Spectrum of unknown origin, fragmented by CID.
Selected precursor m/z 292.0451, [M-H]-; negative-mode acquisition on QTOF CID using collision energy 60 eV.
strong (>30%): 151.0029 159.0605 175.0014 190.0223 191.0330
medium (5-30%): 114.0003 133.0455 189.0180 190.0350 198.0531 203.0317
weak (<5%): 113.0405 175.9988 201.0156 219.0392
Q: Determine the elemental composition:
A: C14H12FNO3S
Q: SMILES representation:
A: Cc1cc(C(=O)NCC(=O)O)sc1-c1ccc(F)cc1
